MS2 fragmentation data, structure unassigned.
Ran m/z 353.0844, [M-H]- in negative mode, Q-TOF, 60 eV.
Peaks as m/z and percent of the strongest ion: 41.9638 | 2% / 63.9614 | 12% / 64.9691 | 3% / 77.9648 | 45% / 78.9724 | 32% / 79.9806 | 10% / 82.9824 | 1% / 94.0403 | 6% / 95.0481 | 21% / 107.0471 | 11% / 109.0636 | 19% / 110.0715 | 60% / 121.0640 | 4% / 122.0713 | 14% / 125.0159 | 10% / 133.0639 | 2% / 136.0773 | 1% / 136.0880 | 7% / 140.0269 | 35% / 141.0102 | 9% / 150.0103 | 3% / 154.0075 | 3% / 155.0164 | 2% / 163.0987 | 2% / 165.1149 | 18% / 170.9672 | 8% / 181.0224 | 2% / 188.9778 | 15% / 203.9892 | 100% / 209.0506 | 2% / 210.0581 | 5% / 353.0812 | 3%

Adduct [M-H]- -> M = 353.0844 + 1.0073 = 354.0917 Da
Candidates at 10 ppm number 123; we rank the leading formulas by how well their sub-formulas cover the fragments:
C15H19ClN4O2S -0.1 ppm, 100%
C14H19N4O3PS +0.4 ppm, 100%
C10H16F2N6O4S -1.4 ppm, 100%
C13H15FN6O3S +1.8 ppm, 100%
C11H20FN4O4PS -2.9 ppm, 100%
Fragment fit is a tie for C15H19ClN4O2S and C14H19N4O3PS. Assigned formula C15H19ClN4O2S (-0.1 ppm, RDBE 8).
Breaking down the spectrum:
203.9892 C7H7ClNO2S-, loss of C8H11N3
188.9778 C7H6ClO2S-, loss of C8H12N4
165.1149 C8H13N4-, loss of C7H5ClO2S
122.0713 C6H8N3-, loss of C9H10ClNO2S
110.0715 C5H8N3-, loss of C10H10ClNO2S
107.0471 C5H5N3-, loss of C10H13ClNO2S
79.9806 H2NO2S-, loss of C15H16ClN3
77.9648 NO2S-, loss of C15H18ClN3
63.9614 O2S-, loss of C15H18ClN4
Assign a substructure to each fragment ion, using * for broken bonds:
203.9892 *NS(=O)(=O)c1cccc(Cl)c1C
188.9778 *S(=O)(=O)c1cccc(Cl)c1C
165.1149 *NC1CCc2nc(CC)nn2C1
79.9806 *NS(*)(=O)=O
All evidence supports C15H19ClN4O2S with the connectivity Cc1c(Cl)cccc1S(=O)(=O)NC1CCc2nc(CC)nn2C1.
